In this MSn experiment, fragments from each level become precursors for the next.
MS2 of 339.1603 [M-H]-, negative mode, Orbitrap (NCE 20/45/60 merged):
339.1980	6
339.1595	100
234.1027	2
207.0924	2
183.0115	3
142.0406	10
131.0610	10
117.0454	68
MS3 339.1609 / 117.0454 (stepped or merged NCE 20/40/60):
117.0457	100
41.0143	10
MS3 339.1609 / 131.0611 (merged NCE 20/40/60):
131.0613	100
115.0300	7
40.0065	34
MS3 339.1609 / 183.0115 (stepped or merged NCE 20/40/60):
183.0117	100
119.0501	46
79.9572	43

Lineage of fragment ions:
C22H19N4-, minus C14H12N2 gives C8H7N2-
FORMULA: C22H20N4
SMILES: c1(NCc2ccccc2)nc(NCc2ccccc2)nc2ccccc12
NAME: DBeQ
